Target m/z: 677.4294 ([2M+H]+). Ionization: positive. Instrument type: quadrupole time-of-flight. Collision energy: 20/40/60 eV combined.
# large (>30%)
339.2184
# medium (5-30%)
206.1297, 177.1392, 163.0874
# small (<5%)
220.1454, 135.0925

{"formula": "C20H26N4O", "precursor_ion": "C40H53N8O2+", "name": "1-(4-methyl-2-phenylpiperazin-1-yl)-2-(4,5,6,7-tetrahydro-1H-indazol-3-yl)ethan-1-one", "smiles": "CN1CCN(C(=O)Cc2n[nH]c3c2CCCC3)C(c2ccccc2)C1"}
